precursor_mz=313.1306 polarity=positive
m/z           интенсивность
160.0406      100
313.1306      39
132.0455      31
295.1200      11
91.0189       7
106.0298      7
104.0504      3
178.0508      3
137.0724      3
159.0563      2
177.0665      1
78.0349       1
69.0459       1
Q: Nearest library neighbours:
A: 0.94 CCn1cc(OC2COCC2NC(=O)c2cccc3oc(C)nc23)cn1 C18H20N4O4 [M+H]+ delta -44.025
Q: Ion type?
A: [M+H]+
Q: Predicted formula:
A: C16H16N4O3
Q: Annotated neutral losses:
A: H2O (water) to 295.1200
Q: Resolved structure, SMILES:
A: C1(O)CC(NC(=O)c2cccc3oc(C)nc23)C1n1cccn1
Q: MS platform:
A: Bruker timsTOF Pro 2
Q: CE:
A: stepped 20/40/60 eV
Q: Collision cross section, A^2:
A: 169.2
